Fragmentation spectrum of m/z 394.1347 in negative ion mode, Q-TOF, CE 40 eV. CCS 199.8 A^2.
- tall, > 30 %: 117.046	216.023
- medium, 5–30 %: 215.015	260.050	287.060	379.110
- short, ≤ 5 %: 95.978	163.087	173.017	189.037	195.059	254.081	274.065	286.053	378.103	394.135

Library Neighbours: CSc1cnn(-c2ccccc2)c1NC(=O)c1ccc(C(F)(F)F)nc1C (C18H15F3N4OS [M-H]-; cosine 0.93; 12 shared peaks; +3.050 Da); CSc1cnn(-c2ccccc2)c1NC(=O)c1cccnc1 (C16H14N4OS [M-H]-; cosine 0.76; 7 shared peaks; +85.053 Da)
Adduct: [M-H]-
Neutral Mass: 395.1416
Formula: C20H21N5O2S
Smiles: c1ccccc1-n1ncc(SC)c1NC(=O)c1ccc(C(=O)N(C)C)nc1C
